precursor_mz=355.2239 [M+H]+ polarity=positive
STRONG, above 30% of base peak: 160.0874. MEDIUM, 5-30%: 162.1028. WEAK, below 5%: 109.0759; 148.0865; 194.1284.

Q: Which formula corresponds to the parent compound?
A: C19H26N6O
Q: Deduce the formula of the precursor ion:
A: C19H27N6O+
Q: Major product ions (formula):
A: 162.1028 C9H12N3+; 160.0874 C9H10N3+
Q: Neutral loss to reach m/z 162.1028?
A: C10H15N3O
Q: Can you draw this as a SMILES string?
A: CCn1cc(C2OCCCC2NCc2cnc3c(c2)c(C)nn3C)cn1
Q: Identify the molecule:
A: (2R,3S)-N-({1,3-dimethyl-1H-pyrazolo[3,4-b]pyridin-5-yl}methyl)-2-(1-ethyl-1H-pyrazol-4-yl)oxan-3-amine
Q: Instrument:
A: Bruker timsTOF Pro 2
Q: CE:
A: 40 eV
Q: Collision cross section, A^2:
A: 192.4
